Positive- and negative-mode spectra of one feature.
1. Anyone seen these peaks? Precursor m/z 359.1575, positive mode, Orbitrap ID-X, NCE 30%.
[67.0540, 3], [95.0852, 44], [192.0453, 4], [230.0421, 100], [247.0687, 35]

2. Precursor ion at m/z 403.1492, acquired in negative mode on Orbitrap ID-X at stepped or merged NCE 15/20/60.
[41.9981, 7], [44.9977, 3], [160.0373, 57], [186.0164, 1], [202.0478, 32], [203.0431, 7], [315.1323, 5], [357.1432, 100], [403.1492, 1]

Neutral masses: 358.1502 from 359.1575 as [M+H]+; 358.1510 from 403.1492 as [M+HCOO]-.
Formula: C17H21F3N2O3
Which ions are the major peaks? from the [M+H]+ precursor, 247.0687 C10H10F3N2O2+; 230.0421 C10H7F3NO2+; 192.0453 C10H7FNO2+; 95.0852 C7H11+; 67.0540 C5H7+
SMILES: CC(=O)Nc1cc(C(=O)NC2CCC(CO)CC2)cc(C(F)(F)F)c1
